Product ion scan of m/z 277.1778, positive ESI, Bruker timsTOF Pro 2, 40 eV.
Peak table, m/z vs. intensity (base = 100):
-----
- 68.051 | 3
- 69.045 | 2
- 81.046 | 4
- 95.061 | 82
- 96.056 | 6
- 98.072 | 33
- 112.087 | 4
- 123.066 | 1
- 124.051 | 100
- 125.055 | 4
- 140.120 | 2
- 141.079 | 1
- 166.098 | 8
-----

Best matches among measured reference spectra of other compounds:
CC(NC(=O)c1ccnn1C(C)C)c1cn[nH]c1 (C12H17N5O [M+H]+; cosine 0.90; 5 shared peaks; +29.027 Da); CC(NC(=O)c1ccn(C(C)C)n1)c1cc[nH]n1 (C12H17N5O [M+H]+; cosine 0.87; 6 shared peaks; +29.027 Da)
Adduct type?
[M+H]+
Exact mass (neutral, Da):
276.1699
Possible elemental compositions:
C13H20N6O (+2.4 ppm), C13H28N2S2 (+4.1 ppm), C18H22F2 (+5.7 ppm), C17H24O3 (-7.3 ppm); 13 CHNOPSFCl formulas within 10 ppm
Give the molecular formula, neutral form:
C13H20N6O
For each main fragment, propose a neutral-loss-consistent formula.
166.098 C8H12N3O+; 124.051 C5H6N3O+; 112.087 C5H10N3+; 98.072 C4H8N3+; 96.056 C4H6N3+; 95.061 C5H7N2+; 81.046 C4H5N2+
Proposed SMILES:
c1(NC(=O)NCCc2cn[nH]c2)cc(C)n(C(C)C)n1
